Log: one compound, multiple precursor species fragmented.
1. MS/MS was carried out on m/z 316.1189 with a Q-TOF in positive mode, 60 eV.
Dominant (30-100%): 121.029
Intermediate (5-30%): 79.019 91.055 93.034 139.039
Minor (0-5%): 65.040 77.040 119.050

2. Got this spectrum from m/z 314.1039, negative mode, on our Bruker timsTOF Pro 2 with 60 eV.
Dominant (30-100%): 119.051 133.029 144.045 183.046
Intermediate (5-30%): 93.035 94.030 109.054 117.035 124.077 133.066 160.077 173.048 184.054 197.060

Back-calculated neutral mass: 315.1116 from 316.1189 as [M+H]+, 315.1112 from 314.1039 as [M-H]-.
Formula	C17H17NO5
Fragments	from the [M+H]+ precursor, 139.039 C7H7O3+; 121.029 C7H5O2+; 93.034 C6H5O+; 91.055 C7H7+; 79.019 C5H3O+
Smiles	Cc1oc(CN(C)C(=O)C2COc3ccccc32)cc1C(=O)O
